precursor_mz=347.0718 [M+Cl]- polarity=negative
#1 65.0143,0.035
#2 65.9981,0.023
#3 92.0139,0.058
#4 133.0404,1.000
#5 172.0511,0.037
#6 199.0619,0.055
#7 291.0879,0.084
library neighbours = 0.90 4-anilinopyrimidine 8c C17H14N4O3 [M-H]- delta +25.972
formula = C16H13FN4O2
fragments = 291.0879 C16H11N4O2-; 199.0619 C10H7N4O-
groups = phenol, aniline nitrogen, benzene ring, pyrimidine, aryl fluoride
smiles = Oc1cccc(Nc2ncc(F)c(Nc3cccc(O)c3)n2)c1
instrument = Orbitrap ID-X
collision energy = NCE 60
